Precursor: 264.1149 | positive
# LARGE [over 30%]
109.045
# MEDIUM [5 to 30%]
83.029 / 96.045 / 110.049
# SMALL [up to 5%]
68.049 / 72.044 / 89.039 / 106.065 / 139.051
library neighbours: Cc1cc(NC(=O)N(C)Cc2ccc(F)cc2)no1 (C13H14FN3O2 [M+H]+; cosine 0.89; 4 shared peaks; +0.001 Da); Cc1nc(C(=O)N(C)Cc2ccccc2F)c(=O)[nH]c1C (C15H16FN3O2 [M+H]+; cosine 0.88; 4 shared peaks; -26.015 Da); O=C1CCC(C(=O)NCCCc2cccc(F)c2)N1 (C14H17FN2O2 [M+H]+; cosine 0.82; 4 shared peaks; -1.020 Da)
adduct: [M+H]+
formula: C13H14FN3O2
fragments: 139.051 C6H7N2O2+, 109.045 C7H6F+, 96.045 C5H6NO+
smiles: Cc1cc(CNC(=O)NCc2ccc(F)cc2)on1
instrument: Bruker timsTOF Pro 2
collision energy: 40 eV
ccs: 159.2
